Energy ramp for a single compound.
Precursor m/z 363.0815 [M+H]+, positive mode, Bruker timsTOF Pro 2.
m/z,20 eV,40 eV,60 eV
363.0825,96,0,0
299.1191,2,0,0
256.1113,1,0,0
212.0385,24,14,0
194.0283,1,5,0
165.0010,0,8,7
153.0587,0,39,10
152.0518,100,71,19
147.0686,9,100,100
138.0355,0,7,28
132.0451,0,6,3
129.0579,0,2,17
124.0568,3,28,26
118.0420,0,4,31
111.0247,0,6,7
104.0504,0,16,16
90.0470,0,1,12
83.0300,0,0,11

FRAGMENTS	152.0518 C8H10NS+, 138.0355 C7H5FNO+, 124.0568 C7H7FN+, 83.0300 C5H4F+
FORMULA	C17H15FN2O4S
SMILES	O=C1NCCc2ccc(S(=O)(=O)N3CCOc4cc(F)ccc43)cc21
